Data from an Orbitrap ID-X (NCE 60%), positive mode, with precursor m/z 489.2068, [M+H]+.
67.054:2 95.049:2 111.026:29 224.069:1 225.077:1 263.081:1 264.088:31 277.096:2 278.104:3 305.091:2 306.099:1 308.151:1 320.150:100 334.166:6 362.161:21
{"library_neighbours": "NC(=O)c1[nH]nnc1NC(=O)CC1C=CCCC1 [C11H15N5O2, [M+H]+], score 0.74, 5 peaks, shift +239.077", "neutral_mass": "488.1994", "candidate_formulas": "C26H28N6O2S (+0.2 ppm), C16H32ClF2N8O3P (+0.7 ppm), C21H35ClF2O8 (+1.4 ppm), C17H28N8O9 (+3.3 ppm), C17H35Cl2FN8OS (-4.2 ppm); 141 CHNOPSFCl formulas within 5 ppm", "formula": "C26H28N6O2S", "fragments": "362.161 C20H20N5O2+, 334.166 C19H20N5O+, 320.150 C18H18N5O+, 264.088 C14H10N5O+, 111.026 C6H7S+", "smiles": "c1cc(-c2cc3c4nnc(CCC(=O)NCCc5cccs5)n4ccn3n2)ccc1OCCCC"}
